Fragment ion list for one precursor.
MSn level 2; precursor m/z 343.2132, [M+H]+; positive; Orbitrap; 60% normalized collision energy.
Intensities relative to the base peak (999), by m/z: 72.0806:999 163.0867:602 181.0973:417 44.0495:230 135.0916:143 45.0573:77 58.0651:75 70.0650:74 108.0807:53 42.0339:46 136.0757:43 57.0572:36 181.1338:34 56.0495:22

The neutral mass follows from [M+H]+ as 343.2132 - 1.0073 = 342.2059 Da.
Of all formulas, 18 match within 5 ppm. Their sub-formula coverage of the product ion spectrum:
C19H26N4O2 +1.0 ppm, 100%
C16H27FN4O3 -2.3 ppm, 100%
C14H27ClN8 +3.5 ppm, 84%
C17H31N2O3P -3.8 ppm, 100%
C18H31ClN2O2 -4.3 ppm, 79%
Rather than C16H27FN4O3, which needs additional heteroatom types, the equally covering C19H26N4O2 is selected (+1.0 ppm, RDBE 9).
The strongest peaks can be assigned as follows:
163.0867 C9H11N2O+, loss of C10H16N2O
135.0916 C8H11N2+, loss of C11H16N2O2
72.0806 C4H10N+, loss of C15H17N3O2
70.0650 C4H8N+, loss of C15H19N3O2
58.0651 C3H8N+, loss of C16H19N3O2; dimethyliminium
45.0573 C2H7N+, loss of C17H20N3O2
44.0495 C2H6N+, loss of C17H21N3O2
Which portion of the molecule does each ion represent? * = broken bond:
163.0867 *C(=O)c1n[nH]c2c1CCCCC2
135.0916 *c1n[nH]c2c1CCCCC2
72.0806 *CCN(C)C
70.0650 *CCN(C)C
So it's CN(C)CCOc1ccc(NC(=O)c2n[nH]c3c2CCCCC3)cc1, which fits C19H26N4O2.
